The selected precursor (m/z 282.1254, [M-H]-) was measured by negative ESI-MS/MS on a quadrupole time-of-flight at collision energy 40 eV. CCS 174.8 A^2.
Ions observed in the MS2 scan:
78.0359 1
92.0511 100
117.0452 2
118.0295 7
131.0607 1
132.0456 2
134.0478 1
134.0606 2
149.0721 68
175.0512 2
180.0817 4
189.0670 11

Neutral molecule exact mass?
283.1321
What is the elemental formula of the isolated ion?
C16H16N3O2-
What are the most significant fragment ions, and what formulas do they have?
189.0670 C10H9N2O2-; 149.0721 C8H9N2O-; 118.0295 C7H4NO-; 92.0511 C6H6N-
Composition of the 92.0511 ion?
C6H6N-
What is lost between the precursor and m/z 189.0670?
C6H7N
Elemental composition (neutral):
C16H17N3O2
Calc. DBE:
10
Detected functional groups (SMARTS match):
amide, benzene ring, pyridine
Structural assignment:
CNC(=O)c1ccc(NC(=O)CCc2cccnc2)cc1
